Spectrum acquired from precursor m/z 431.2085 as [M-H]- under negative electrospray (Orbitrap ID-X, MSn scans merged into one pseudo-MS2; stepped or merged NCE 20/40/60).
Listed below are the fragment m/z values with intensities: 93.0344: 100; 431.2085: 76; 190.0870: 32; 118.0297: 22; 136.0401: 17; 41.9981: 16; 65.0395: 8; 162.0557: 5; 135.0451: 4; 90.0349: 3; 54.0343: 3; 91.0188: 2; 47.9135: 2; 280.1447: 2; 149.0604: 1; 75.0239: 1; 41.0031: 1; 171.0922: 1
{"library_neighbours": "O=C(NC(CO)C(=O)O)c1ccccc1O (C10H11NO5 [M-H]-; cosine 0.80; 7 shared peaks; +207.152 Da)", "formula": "C25H28N4O3", "rdbe": "14", "smiles": "COc1ccccc1C(=O)NC1CCN(C(=O)c2cc(-c3ccc(C)cc3C)n[nH]2)CC1"}
